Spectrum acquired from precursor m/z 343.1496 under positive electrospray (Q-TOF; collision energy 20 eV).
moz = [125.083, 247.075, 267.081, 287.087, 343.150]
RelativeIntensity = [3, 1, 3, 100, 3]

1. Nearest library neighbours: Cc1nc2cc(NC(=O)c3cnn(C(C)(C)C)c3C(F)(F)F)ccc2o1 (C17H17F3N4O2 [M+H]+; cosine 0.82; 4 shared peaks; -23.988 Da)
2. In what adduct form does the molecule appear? [M+H]+
3. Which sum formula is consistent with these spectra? C14H17F3N6O
4. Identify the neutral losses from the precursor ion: C4H8 (butene) to 287.087
5. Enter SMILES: CC(C)(C)n1ncc(C(=O)Nc2nncn2C2CC2)c1C(F)(F)F
